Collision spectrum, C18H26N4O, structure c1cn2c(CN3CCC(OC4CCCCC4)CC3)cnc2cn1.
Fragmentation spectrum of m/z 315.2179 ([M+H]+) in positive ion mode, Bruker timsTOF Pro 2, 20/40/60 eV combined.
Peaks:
132.0560 100 C7H6N3+
315.2183 38 C18H27N4O+
114.0916 15 C6H12NO+
98.0963 6 C6H12N+
120.0560 6 C6H6N3+
79.0289 5
196.1707 5 C12H22NO+
